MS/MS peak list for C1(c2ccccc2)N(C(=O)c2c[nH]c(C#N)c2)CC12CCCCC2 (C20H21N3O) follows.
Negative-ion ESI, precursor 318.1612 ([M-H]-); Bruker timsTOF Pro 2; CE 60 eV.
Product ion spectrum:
90.023,100 [C5H2N2-] 116.026,32 [C6H2N3-] 118.017,17 [C6H2N2O-] 119.025,10 [C6H3N2O-] 89.014,5 [C5HN2-] 222.067,4 [C13H8N3O-]
CCS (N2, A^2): 186.6
